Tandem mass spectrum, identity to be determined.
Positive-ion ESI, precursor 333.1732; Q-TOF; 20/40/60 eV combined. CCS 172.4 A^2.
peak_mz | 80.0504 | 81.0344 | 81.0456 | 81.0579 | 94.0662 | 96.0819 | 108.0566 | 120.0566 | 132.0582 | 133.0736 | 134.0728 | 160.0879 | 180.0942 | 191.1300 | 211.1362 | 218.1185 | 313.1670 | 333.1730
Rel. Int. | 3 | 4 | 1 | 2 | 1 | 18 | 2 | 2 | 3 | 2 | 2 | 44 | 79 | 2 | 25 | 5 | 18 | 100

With [M+H]+ as the ion type, we get M = 333.1732 - 1.0073 = 332.1659.
39 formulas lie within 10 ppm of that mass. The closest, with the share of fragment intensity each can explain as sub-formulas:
C14H22F2N4O3 -0.2 ppm, 100%
C15H26FN2O3P -1.8 ppm, 100%
C8H23F2N8O2P +2.9 ppm, 100%
C17H21FN4O2 +3.2 ppm, 100%
No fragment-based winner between C17H21FN4O2 and C14H22F2N4O3; C17H21FN4O2 is assigned (+3.2 ppm, RDBE 9).
With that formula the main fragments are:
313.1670 C17H21N4O2+, loss of hydrogen fluoride (FH)
218.1185 C13H16NO2+, loss of C4H6FN3
211.1362 C10H16FN4+, loss of C7H6O2
180.0942 C9H11FN3+, loss of C8H11NO2
96.0819 C6H10N+, loss of C11H12FN3O2
Pieces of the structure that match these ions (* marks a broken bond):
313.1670 *C1CC(CN(C)C(=O)CCc2ccco2)N(c2cccnn2)C1
211.1362 *N(C)CC1CC(F)CN1c1cccnn1
180.0942 *CC1CC(F)CN1c1cccnn1
Our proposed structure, c1ccc(N2CC(F)CC2CN(C)C(=O)CCc2ccco2)nn1, matches the formula C17H21FN4O2.
